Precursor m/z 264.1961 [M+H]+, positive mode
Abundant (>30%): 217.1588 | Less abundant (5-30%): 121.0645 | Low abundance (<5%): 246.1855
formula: C16H25NO2
fragments: 217.1588 C15H21O+, 121.0645 C8H9O+
class: Benzenoids > Phenol ethers
name: Emixustat
smiles: NCCC(O)c1cccc(OCC2CCCCC2)c1
instrument: Orbitrap ID-X
collision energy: NCE 15%
